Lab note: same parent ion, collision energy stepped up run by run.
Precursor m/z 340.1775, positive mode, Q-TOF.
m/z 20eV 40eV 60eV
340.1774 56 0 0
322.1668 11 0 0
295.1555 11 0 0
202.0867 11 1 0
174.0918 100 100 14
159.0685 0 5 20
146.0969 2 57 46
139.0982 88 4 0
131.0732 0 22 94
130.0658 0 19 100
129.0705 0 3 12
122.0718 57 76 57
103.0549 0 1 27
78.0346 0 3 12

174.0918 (C11H12NO+) is most intense at low collision energy but is overtaken by 130.0658 (C9H8N+) at high collision energy.
Question: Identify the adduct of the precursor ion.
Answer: [M+H]+
Question: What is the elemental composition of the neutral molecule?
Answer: C18H21N5O2
Question: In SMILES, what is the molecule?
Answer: CCOc1cccc2[nH]cc(CC(=O)NC3(c4nnc[nH]4)CCC3)c12
